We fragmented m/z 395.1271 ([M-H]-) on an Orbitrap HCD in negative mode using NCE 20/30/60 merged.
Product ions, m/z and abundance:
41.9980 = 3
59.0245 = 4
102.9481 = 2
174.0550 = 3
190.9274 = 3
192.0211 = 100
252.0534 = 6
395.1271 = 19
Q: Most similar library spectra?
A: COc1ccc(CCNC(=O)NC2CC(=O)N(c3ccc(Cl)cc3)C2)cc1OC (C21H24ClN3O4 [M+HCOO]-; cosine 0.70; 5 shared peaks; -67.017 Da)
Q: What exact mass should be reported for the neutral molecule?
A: 396.1353
Q: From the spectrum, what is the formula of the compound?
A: C21H21ClN4O2
Q: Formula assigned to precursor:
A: C21H20ClN4O2-
Q: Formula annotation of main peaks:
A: 252.0534 C11H11ClN3O2-; 59.0245 CH3N2O-; 41.9980 CNO-
Q: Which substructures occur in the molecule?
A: lactam, urea, benzene ring, indole, aryl chloride
Q: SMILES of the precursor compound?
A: Cc1cc2cc(CNC(=O)NC3CC(=O)N(c4ccc(Cl)cc4)C3)ccc2[nH]1
